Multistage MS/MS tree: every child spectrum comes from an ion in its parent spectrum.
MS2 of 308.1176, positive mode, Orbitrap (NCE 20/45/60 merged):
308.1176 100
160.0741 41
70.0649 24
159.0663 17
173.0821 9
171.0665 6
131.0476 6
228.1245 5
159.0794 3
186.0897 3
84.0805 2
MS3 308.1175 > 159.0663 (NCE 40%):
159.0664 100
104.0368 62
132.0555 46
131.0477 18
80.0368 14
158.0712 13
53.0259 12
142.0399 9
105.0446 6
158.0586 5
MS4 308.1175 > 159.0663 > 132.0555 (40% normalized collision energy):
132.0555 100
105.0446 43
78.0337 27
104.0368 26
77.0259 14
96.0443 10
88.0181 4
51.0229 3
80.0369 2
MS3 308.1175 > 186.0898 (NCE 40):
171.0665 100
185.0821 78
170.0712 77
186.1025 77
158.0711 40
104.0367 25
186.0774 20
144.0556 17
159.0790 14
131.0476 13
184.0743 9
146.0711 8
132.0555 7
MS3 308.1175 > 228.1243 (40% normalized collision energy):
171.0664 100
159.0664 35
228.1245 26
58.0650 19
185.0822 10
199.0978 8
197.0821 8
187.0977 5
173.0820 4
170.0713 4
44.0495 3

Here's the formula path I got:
C13H18N5O2S+ -(C5H11NO2S)-> C8H7N4+ -(CHN)-> C7H6N3+
C13H18N5O2S+ -(C3H8NO2S)-> C10H10N4+
C13H18N5O2S+ -(CH4O2S)-> C12H14N5+
{"adduct": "[M+H]+", "formula": "C13H17N5O2S", "smiles": "CN(C1CCN(c2ncnc3ncccc23)C1)S(C)(=O)=O"}
